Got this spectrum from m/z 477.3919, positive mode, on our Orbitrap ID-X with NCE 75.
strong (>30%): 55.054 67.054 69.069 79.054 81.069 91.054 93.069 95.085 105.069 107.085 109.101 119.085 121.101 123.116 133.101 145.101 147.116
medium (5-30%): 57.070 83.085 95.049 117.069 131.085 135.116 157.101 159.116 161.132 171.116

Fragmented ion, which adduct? [M+H]+. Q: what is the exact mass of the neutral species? 476.3866. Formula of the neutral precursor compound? C30H52O4. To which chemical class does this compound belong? Triterpenoids. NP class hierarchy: Terpenoids; Triterpenoids. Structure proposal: CC(C)=CCCC(C)(O)C1CCC2(C)C1C(O)CC1C3(C)CCC(O)C(C)(C)C3C(O)CC12C. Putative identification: Protopanaxatriol. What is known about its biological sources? Panax ginseng.
